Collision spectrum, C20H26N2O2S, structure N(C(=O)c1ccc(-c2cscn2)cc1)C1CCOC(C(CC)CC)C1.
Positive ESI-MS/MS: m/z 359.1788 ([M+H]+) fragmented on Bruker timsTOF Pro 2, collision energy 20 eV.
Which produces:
mz,intensity
71.050,3
81.070,7
95.086,13
111.117,3
137.133,17
154.159,3
155.143,3
188.017,99
205.043,100
261.070,6
341.169,4
359.179,69
